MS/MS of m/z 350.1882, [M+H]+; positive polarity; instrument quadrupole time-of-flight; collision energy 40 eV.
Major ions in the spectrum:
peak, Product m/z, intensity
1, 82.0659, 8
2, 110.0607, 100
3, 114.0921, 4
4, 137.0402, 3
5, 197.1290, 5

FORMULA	C18H24FN3O3
SMILES	Cc1cc(C(=O)NC2CC(=O)N(CCN3CCOCC3)C2)ccc1F
